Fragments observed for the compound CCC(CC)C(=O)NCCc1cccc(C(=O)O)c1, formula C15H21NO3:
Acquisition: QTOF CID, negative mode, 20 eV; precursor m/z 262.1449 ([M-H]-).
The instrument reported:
262.145 100 C15H20NO3-
218.155 37 C14H20NO-
202.125 4 C13H16NO-
114.092 84 C6H12NO-
91.054 19 C7H7-
86.060 12 C4H8NO-
CCS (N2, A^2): 170.2
